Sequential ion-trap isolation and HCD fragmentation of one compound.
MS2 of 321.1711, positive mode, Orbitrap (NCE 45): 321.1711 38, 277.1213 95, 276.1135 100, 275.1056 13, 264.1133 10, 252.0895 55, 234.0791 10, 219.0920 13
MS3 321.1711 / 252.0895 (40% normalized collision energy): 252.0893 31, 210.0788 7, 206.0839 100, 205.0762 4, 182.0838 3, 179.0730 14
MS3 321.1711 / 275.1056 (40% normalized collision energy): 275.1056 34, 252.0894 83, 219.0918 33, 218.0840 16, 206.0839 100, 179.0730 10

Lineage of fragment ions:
C19H21N4O+, minus C2H8N gives C17H13N3O+
Adduct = [M+H]+
Formula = C19H20N4O
Class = Phenylbenzimidazoles
Smiles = CN(C)Cc1ccc(-c2nc3cccc4c3n2CCNC4=O)cc1
